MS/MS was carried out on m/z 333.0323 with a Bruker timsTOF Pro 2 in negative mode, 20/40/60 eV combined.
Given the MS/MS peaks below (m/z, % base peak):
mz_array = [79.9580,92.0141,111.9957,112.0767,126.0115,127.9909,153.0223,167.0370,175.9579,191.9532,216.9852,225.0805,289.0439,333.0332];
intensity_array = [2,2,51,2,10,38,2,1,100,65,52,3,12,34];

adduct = [M-H]-
formula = C12H15ClN2O5S
smiles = CC1(C)CN(S(=O)(=O)c2cncc(Cl)c2)C(C(=O)O)CO1
